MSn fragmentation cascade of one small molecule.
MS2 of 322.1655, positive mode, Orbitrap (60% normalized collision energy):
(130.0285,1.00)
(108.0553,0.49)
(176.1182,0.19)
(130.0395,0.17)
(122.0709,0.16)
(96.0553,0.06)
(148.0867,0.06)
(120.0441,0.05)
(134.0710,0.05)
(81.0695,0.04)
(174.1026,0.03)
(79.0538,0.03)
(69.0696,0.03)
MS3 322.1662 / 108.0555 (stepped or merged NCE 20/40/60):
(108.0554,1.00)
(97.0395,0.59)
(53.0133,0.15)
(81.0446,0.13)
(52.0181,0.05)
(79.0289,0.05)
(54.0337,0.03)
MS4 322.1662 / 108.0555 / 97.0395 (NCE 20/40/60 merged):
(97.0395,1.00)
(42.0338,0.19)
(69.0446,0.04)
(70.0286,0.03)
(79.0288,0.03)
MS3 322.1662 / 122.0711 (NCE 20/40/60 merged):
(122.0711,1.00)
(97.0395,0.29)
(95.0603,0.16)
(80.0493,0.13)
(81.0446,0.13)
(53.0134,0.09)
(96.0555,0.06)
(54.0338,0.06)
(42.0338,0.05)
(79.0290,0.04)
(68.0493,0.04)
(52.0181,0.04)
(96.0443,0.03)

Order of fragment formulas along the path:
C18H20N5O+, minus C13H14N2O gives C5H6N3+
C18H20N5O+, minus C12H12N2O gives C6H8N3+
ADDUCT	[M+H]+
FORMULA	C18H19N5O
SMILES	N#Cc1ccc(C(=O)NCC2CCN(c3ncccn3)CC2)cc1
